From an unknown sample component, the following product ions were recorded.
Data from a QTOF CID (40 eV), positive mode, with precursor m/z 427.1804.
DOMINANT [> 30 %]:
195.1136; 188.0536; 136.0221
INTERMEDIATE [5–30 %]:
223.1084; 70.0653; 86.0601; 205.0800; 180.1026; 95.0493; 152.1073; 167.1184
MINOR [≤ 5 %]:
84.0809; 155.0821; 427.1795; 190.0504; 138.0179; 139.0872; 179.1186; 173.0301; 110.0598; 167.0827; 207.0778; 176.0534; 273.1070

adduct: [M+H]+
precursor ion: C22H27N4O3S+
diagnostic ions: 70.0653 = pyrrolinium (proline/pyrrolidine immonium)
formula: C22H26N4O3S
rdbe: 12
groups: amide; imide; urea; benzene ring; pyrrolidine; thiazole
smiles: n1c(C2CCCN2C(=O)CCCN2C(=O)NC3(CCCC3)C2=O)sc2ccccc12
